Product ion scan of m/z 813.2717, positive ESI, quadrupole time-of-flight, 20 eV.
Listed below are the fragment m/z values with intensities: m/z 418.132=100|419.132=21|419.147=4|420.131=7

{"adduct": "[2M+Na]+", "formula": "C20H21N5O2S", "precursor_ion": "C40H42N10NaO4S2+"}
